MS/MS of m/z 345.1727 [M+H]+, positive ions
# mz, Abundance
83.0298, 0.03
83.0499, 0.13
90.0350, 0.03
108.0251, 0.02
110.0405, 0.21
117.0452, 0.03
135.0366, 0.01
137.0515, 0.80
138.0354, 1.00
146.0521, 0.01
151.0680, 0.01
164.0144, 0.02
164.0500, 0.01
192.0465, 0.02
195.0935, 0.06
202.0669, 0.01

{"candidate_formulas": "C18H21FN4O2 (+1.7 ppm), C15H25ClF4N2 (+3.4 ppm), C10H25FN6O4S (+3.5 ppm), C13H30ClN2O4P (+6.5 ppm), C15H31ClFO3P (-8.5 ppm); 54 CHNOPSFCl formulas within 10 ppm", "formula": "C18H21FN4O2", "fragments": "138.0354 C7H5FNO+, 137.0515 C7H6FN2+, 110.0405 C6H5FN+", "rdbe": "10", "smiles": "CC1CC1C(=O)Nc1ccc(F)cc1C(=O)NCCCn1ccnc1", "instrument": "Bruker timsTOF Pro 2", "collision_energy": "60 eV", "ccs": "174.9"}
